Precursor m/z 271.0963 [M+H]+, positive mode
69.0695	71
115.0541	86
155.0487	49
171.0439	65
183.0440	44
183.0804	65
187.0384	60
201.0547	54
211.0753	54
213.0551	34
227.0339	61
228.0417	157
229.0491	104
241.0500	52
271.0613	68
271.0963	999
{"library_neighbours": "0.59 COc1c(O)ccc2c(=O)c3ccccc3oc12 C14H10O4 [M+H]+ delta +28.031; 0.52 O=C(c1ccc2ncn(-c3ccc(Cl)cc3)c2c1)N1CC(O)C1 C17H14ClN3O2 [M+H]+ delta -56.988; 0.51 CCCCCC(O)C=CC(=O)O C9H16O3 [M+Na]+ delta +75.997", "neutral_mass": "270.0892", "formula": "C16H14O4", "precursor_ion": "C16H15O4+", "fragments": "187.0384 C11H7O3+; 171.0439 C11H7O2+; 69.0695 C5H9+", "rdbe": "10", "class": "Phenylpropanoids and polyketides / Coumarins and derivatives", "groups": "phenol; benzene ring; furan; prenyl", "smiles": "CC(C)=CCc1c2ccoc2c(O)c2oc(=O)ccc12", "name": "Alloimperatorin", "instrument": "Orbitrap ID-X, MSn scans merged into one pseudo-MS2", "collision_energy": "merged NCE 20/40/45/60"}
